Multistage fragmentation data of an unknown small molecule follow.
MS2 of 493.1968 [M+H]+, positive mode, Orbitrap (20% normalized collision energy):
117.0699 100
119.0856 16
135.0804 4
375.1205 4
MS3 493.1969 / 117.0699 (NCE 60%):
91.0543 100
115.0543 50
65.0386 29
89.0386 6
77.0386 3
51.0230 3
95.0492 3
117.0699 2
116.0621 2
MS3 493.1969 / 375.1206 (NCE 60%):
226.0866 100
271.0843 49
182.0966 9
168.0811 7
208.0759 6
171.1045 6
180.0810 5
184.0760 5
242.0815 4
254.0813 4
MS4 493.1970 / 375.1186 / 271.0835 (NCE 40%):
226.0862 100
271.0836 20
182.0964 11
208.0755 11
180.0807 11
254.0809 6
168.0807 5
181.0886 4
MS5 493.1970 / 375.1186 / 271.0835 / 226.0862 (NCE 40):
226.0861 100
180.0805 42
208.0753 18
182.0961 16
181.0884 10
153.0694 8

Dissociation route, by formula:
C27H29N2O7+, minus C18H20N2O7 gives C9H9+
C27H29N2O7+, minus C9H10 gives C18H19N2O7+, minus C3H6NO3 gives C15H13NO4+, minus CHO2 gives C14H12NO2+
Formula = C27H28N2O7
Smiles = COCCOC(=O)C1=C(C)NC(C)=C(C(=O)OCC=Cc2ccccc2)C1c1cccc([N+](=O)[O-])c1
Name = cilnidipine
